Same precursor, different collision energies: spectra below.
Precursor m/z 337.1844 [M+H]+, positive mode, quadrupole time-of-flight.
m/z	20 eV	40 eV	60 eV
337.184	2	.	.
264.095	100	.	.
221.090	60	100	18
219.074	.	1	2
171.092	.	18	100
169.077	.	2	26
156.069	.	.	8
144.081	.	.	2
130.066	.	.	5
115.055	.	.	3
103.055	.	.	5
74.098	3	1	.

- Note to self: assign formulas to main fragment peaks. 264.095 C13H12F2N3O+; 221.090 C12H11F2N2+
- What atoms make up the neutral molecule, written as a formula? C17H22F2N4O
- Please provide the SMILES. CCN(CC)C(=O)NC(Cc1nccn1C(F)F)c1ccccc1
- So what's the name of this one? 1-{2-[1-(difluoromethyl)-1H-imidazol-2-yl]-1-phenylethyl}-3,3-diethylurea
